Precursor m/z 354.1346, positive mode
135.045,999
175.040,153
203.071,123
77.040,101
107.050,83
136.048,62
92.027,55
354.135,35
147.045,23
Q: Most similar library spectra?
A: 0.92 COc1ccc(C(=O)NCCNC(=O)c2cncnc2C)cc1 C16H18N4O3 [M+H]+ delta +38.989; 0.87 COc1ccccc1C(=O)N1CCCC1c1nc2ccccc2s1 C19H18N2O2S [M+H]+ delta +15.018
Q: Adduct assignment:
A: [M+H]+
Q: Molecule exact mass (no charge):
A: 353.1263
Q: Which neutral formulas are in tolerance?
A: C21H15N5O (-1.0 ppm), C20H19NO5 (+2.8 ppm), C12H24ClN5O3S (-4.3 ppm), C12H22Cl2FN7 (-6.9 ppm), C11H18F3N7OS (+7.8 ppm); 73 CHNOPSFCl formulas within 10 ppm
Q: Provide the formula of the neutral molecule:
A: C20H19NO5
Q: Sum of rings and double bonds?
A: 12
Q: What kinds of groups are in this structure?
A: ester; amide; methoxy; benzene ring; furan
Q: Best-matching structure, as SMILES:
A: CCOC(=O)c1oc2ccccc2c1CNC(=O)c1ccc(OC)cc1
Q: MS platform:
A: Bruker timsTOF Pro 2
Q: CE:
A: 20/40/60 eV combined
Q: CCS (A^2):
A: 187.8
